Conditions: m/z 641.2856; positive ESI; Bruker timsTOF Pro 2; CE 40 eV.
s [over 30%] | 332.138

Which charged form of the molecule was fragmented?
[2M+Na]+
Deduce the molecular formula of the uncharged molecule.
C18H19N3O2
What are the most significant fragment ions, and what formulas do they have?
332.138 C18H19N3NaO2+
